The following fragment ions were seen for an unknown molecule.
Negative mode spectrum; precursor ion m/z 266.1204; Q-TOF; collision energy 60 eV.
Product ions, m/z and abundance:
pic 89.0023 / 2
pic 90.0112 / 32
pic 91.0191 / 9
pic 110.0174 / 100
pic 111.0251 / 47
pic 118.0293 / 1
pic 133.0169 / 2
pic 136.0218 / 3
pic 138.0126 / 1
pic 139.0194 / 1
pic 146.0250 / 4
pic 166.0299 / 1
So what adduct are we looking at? [M-H]-. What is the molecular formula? C14H18FNO3. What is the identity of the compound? 2-fluoro-4-hydroxy-N-methyl-N-[(1r,4r)-4-hydroxycyclohexyl]benzamide. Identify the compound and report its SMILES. CN(C(=O)c1ccc(O)cc1F)C1CCC(O)CC1.
